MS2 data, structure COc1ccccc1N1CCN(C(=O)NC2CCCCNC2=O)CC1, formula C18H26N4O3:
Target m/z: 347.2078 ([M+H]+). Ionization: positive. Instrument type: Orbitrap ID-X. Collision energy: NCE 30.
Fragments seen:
[150.0914,2] = C9H12NO+; [155.0815,24] = C7H11N2O2+; [193.1336,100] = C11H17N2O+; [219.1132,7] = C12H15N2O2+
